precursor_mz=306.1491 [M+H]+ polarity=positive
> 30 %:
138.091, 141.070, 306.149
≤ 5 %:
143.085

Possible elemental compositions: C11H21FN5O2P (+0.4 ppm), C20H19NO2 (+0.8 ppm), C7H18F3N7O3 (-1.6 ppm), C14H25Cl2N3 (-2.4 ppm); 14 CHNOPSFCl formulas within 5 ppm
What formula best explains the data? C20H19NO2
Any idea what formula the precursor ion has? C20H20NO2+
Identify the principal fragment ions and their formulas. 143.085 C11H11+; 141.070 C11H9+; 138.091 C8H12NO+
Suggested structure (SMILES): CCOc1ccc(NC(=O)Cc2cccc3ccccc23)cc1
Which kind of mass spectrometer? Orbitrap ID-X
Which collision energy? NCE 20
